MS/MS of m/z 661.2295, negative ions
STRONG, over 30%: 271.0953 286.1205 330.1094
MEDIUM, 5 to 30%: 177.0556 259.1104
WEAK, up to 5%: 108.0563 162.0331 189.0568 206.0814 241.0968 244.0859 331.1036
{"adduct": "[2M-H]-", "formula": "C16H17N3O5", "precursor_ion": "C32H33N6O10-", "fragments": "330.1094 C16H16N3O5-, 286.1205 C15H16N3O3-, 206.0814 C11H12NO3-, 177.0556 C10H9O3-, 108.0563 C5H6N3-", "groups": "carboxylic acid, amide, methoxy, benzene ring, pyrazole", "smiles": "COc1ccc2c(c1)CC(C(=O)Nc1cnn(CC(=O)O)c1)CO2", "instrument": "Bruker timsTOF Pro 2", "collision_energy": "40 eV", "ccs": "255.3"}
